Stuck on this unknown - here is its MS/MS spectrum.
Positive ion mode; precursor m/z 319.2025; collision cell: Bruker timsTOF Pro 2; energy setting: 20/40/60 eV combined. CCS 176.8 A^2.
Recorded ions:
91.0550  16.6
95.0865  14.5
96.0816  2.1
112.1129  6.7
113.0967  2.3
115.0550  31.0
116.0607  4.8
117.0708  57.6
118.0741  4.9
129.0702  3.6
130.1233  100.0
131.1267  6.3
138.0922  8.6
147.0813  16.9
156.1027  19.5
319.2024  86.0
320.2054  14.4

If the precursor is [M+H]+, then M = 319.2025 - 1.0073 = 318.1952 Da.
Candidate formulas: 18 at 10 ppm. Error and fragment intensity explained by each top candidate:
C15H27FN2O4 -0.8 ppm, 47%
C18H26N2O3 +2.8 ppm, 86%
C12H27N6O2P +6.0 ppm, 52%
C11H23FN8O2 +7.6 ppm, 53%
C15H30N2O3S -7.8 ppm, 47%
The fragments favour C18H26N2O3 (+2.8 ppm; RDBE 7).
Key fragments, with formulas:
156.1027 C8H14NO2+, loss of C10H13NO
147.0813 C10H11O+, loss of C8H16N2O2
138.0922 C8H12NO+, loss of C10H15NO2
130.1233 C7H16NO+, loss of C11H11NO2
117.0708 C9H9+, loss of C9H18N2O3
115.0550 C9H7+, loss of C9H20N2O3
112.1129 C7H14N+, loss of C11H13NO3
95.0865 C7H11+, loss of C11H16N2O3
91.0550 C7H7+, loss of C11H20N2O3; benzyl/tropylium
So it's CCC1C(CO)CCN1C(=O)NCc1cccc2c1CCOC2, which fits C18H26N2O3.
